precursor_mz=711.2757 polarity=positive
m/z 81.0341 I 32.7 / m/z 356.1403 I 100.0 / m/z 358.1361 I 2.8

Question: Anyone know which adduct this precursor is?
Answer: [2M+H]+
Question: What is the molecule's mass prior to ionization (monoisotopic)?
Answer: 355.1332
Question: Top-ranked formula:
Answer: C19H18FN3O3
Question: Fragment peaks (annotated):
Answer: 356.1403 C19H19FN3O3+
Question: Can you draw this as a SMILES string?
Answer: CCCn1nc(C(=O)N(Cc2ccco2)c2ccccc2F)ccc1=O
Question: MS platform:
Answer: Bruker timsTOF Pro 2
Question: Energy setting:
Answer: 20 eV
Question: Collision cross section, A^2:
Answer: 280.2
